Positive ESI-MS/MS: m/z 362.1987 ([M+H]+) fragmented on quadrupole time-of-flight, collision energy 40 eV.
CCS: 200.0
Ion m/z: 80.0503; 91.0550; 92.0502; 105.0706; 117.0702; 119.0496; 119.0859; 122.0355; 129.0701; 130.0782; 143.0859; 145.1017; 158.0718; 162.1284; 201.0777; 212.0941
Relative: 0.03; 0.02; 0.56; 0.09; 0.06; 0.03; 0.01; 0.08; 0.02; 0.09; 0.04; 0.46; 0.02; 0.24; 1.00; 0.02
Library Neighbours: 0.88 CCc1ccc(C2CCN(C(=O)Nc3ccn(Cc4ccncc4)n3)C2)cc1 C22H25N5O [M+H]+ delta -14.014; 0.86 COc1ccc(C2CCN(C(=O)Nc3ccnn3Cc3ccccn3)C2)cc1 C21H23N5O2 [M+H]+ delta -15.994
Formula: C21H23N5O
Precursor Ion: C21H24N5O+
Groups: urea, benzene ring, pyridine, pyrrolidine, pyrazole
Smiles: Cc1cccc(C2CCN(C(=O)Nc3ccn(Cc4ccncc4)n3)C2)c1
